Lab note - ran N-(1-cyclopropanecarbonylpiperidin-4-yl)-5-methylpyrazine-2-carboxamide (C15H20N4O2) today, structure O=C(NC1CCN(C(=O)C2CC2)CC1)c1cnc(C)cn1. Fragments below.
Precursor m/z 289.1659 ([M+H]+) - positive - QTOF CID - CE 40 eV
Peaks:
221.1399:16[C11H17N4O+] 204.1138:15[C11H14N3O+] 176.0832:3[C9H10N3O+] 152.1076:4[C9H14NO+] 150.0670:10[C7H8N3O+] 138.0671:7[C6H8N3O+] 121.0404:27[C6H5N2O+] 120.0568:2[C6H6N3+] 110.0612:4[C6H8NO+] 93.0455:23[C5H5N2+] 84.0812:100[C5H10N+] 82.0656:6[C5H8N+] 69.0343:27[C4H5O+] 67.0546:5[C5H7+]
Ion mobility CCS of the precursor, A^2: 169.1
